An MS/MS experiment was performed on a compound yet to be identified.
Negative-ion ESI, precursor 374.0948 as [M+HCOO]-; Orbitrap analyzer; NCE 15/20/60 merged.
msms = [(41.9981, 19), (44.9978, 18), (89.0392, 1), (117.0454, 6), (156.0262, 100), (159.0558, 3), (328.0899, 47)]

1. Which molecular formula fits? C17H13F2N3O2
2. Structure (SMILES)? c1cccc(-c2nnc(CCNC(=O)c3ccc(F)c(F)c3)o2)c1
